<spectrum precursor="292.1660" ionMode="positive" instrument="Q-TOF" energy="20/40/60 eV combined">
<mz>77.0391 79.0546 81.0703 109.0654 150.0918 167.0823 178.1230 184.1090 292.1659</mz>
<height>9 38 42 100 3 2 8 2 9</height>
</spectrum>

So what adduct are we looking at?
[M+H]+
What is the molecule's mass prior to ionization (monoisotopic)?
291.1583
Formulas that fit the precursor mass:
C15H21N3O3 (+1.5 ppm), C14H26ClNO3 (-4.8 ppm), C9H22N7O2P (+5.0 ppm), C10H21F4N3O2 (+6.0 ppm), C13H18FN7 (-7.0 ppm); 14 CHNOPSFCl formulas within 10 ppm
Provide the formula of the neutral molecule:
C15H21N3O3
Formula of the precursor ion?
C15H22N3O3+
Compound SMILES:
CC(C(=O)NC1COCC1Oc1cnn(C)c1)=C1CCC1
